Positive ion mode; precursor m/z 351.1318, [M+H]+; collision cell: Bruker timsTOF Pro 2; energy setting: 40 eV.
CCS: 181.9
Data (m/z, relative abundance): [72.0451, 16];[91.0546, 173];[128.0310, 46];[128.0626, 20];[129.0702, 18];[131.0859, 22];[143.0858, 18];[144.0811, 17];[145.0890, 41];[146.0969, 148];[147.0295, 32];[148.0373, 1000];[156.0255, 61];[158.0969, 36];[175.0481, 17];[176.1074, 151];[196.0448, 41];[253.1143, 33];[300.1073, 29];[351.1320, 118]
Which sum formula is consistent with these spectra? C18H17F3N2O2
Enter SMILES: c1(C2(CO)CCN(C(=O)c3ccncc3C(F)(F)F)C2)ccccc1
State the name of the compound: {3-phenyl-1-[3-(trifluoromethyl)pyridine-4-carbonyl]pyrrolidin-3-yl}methanol
